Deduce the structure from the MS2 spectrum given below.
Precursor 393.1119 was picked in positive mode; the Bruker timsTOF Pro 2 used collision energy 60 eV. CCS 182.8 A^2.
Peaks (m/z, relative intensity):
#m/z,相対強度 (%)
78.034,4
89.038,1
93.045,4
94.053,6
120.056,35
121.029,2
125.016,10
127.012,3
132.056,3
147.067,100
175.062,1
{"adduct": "[M+H]+", "neutral_mass": "392.1040", "fragments": "147.067 C7H7N4+, 125.016 C7H6Cl+, 120.056 C6H6N3+", "formula": "C21H17ClN4O2", "groups": "amide, benzene ring, pyridine, aryl chloride", "smiles": "c1cccc(C(=O)NCc2nnc3ccccn23)c1OCc1ccc(Cl)cc1"}
